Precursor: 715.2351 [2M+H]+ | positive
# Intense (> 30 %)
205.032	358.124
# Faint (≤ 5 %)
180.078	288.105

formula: C18H19N3O3S
smiles: C1(c2ncon2)CCCCN1C(=O)c1sc2ccc(OC)cc2c1C
instrument: Bruker timsTOF Pro 2
collision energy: 20/40/60 eV combined
ccs: 247.3
